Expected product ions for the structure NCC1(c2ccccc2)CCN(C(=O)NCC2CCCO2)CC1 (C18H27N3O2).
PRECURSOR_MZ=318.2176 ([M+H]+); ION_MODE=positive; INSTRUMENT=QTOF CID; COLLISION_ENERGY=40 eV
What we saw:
      idx        mz    I(rel)
        1   73.0400        11
        2   82.0656        18
        3   91.0545        22
        4  117.0709        10
        5  129.0705        49
        6  132.0814        30
        7  142.0781         9
        8  143.0848         9
        9  145.1019        28
       10  157.1021        24
       11  174.1285       100
       12  217.1334        20
Ion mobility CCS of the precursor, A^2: 180.0
